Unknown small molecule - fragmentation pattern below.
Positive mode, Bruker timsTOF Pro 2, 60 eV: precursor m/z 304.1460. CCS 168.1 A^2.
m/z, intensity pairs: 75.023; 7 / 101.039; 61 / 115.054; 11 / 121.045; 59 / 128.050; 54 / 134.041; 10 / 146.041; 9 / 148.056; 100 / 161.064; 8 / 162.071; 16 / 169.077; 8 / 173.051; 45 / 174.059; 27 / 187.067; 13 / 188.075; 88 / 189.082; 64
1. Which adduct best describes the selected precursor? [M+H]+
2. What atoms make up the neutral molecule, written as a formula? C16H18FN3O2
3. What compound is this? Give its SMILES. Cn1ccnc1C(NC(=O)C1CCCO1)c1ccc(F)cc1
